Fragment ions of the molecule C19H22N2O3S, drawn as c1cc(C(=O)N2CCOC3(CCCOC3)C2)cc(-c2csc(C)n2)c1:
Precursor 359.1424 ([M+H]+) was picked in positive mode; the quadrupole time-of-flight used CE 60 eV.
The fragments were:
major, 30-100%: 174.0377. moderate, 5-30%: 202.0327 133.0111 89.0384 176.0343. minor, 0-5%: 97.0649 159.0144 173.0299.
